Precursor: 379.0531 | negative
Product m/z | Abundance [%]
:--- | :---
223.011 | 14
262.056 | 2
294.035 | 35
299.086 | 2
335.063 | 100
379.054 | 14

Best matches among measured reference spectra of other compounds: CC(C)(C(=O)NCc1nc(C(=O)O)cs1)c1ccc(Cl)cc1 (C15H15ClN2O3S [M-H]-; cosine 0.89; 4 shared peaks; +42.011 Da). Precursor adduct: [M-H]-. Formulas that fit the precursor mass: C10H17ClN8O2S2 (-0.2 ppm), C17H15Cl2FN4O (-0.8 ppm), C17H17ClN2O4S (+1.6 ppm), C14H19Cl2FN4OS (-9.7 ppm), C13H12F4N4O3S (+9.9 ppm); 191 CHNOPSFCl formulas within 10 ppm. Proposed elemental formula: C17H17ClN2O4S. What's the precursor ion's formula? C17H16ClN2O4S-. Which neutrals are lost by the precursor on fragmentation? CO2 (carbon dioxide) to 335.063. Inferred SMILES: C1COCCC1(C(=O)NCc1nc(C(=O)O)cs1)c1ccc(Cl)cc1. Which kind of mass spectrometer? Bruker timsTOF Pro 2. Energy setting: 20 eV. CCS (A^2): 190.8.
